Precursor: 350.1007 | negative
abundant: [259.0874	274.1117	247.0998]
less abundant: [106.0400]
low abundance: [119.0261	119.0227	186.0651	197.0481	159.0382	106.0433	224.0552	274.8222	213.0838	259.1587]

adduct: [M+Cl]-
neutral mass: 315.1307
candidate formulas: C13H16F3N5O (+1.9 ppm), C15H22FNO3S (+2.7 ppm), C12H21ClF3N3O (-3.9 ppm), C14H25Cl2F2N (-6.1 ppm); 36 CHNOPSFCl formulas within 10 ppm
formula: C13H16F3N5O
smiles: c1(C)nn(C)c(C)c1C(NC(=O)c1cc(C)n[nH]1)C(F)(F)F
name: 3-methyl-N-[2,2,2-trifluoro-1-(1,3,5-trimethyl-1H-pyrazol-4-yl)ethyl]-1H-pyrazole-5-carboxamide
instrument: Bruker timsTOF Pro 2
collision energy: 40 eV
ccs: 237.0
